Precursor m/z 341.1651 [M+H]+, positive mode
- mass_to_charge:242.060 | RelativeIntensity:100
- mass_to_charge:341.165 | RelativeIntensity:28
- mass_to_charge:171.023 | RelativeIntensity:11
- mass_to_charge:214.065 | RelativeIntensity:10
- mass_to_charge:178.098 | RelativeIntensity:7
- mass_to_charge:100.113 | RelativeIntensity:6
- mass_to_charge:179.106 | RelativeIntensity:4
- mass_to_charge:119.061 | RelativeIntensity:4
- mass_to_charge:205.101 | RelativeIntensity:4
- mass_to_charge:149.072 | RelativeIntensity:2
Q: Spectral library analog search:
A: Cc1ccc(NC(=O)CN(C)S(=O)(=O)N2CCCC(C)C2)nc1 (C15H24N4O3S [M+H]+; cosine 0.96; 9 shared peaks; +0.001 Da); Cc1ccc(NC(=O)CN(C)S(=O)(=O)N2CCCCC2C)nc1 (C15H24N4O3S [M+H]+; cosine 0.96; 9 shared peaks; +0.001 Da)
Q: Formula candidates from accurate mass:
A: C13H18F2N8O (+1.9 ppm), C15H24N4O3S (+2.7 ppm), C13H26F2N4S2 (+3.3 ppm); 46 CHNOPSFCl formulas within 10 ppm
Q: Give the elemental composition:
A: C15H24N4O3S
Q: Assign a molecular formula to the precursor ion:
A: C15H25N4O3S+
Q: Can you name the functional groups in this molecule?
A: amide, sulfonamide, pyridine, piperidine
Q: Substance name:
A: 2-{methyl[(3-methylpiperidin-1-yl)sulfonyl]amino}-N-(6-methylpyridin-2-yl)acetamide
Q: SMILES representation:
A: Cc1cccc(NC(=O)CN(C)S(=O)(=O)N2CCCC(C)C2)n1
Q: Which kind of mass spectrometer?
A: Bruker timsTOF Pro 2
Q: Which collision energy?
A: 20 eV
Q: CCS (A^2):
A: 180.6
